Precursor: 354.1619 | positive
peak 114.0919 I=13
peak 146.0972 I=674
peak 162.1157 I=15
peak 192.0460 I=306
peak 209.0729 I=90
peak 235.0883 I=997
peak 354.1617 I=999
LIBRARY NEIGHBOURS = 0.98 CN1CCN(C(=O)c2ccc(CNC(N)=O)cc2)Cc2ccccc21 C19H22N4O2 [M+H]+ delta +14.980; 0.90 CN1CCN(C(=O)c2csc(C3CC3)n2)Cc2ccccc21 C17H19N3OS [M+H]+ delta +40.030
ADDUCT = [M+H]+
FORMULA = C20H20FN3O2
FRAGMENTS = 235.0883 C12H12FN2O2+, 209.0729 C10H10FN2O2+, 192.0460 C10H7FNO2+
RDBE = 12
SMILES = CN1CCN(C(=O)c2cc3c(cc2F)NC(=O)CC3)Cc2ccccc21
NAME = 7-fluoro-6-(1-methyl-2,3,4,5-tetrahydro-1H-1,4-benzodiazepine-4-carbonyl)-1,2,3,4-tetrahydroquinolin-2-one
INSTRUMENT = Bruker timsTOF Pro 2
COLLISION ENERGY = 20 eV
CCS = 185.7
